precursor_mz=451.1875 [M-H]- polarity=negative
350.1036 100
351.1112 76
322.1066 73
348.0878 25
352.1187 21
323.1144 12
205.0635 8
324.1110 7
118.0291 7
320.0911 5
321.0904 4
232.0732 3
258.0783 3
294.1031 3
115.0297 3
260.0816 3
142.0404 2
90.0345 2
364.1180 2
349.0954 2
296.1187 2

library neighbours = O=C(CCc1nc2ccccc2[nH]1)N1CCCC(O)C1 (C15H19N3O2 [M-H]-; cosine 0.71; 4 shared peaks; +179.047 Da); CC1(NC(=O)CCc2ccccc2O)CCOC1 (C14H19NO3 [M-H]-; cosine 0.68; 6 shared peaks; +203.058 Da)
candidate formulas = C34H25F (+1.7 ppm), C26H24N6O2 (-2.9 ppm), C25H31ClF2O3 (+4.0 ppm), C23H33FN2O2S2 (-4.4 ppm); 102 CHNOPSFCl formulas within 5 ppm
formula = C26H24N6O2
fragments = 352.1187 C21H14N5O-, 350.1036 C21H12N5O-, 258.0783 C15H8N5-, 205.0635 C13H7N3-, 118.0291 C7H4NO-
class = Benzodiazines
smiles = CC(C)NC(=O)COc1cccc(-c2nc(Nc3ccc4[nH]ncc4c3)c3ccccc3n2)c1
instrument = Orbitrap ID-X
collision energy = NCE 60%
